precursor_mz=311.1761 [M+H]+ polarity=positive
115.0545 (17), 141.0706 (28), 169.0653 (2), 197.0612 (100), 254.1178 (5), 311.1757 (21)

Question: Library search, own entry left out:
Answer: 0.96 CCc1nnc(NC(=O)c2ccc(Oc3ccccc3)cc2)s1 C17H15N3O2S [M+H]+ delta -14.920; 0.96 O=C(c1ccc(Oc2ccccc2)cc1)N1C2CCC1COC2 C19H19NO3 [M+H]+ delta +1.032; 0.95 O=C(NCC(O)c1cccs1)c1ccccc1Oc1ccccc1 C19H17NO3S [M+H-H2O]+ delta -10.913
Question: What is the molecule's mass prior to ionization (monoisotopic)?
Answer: 310.1681
Question: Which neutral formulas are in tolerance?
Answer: C10H24FN6O2P (+1.9 ppm), C19H22N2O2 (+2.2 ppm), C9H20F2N8O2 (+3.5 ppm), C11H27ClN6S (-5.9 ppm); 25 CHNOPSFCl formulas within 10 ppm
Question: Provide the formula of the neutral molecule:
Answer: C19H22N2O2
Question: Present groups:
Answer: amide, tertiary amine, benzene ring
Question: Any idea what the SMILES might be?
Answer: CN1CCCN(C(=O)c2ccc(Oc3ccccc3)cc2)CC1
Question: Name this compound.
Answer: 1-methyl-4-(4-phenoxybenzoyl)-1,4-diazepane
Question: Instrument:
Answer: Bruker timsTOF Pro 2
Question: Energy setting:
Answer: stepped 20/40/60 eV
Question: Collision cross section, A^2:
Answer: 181.7
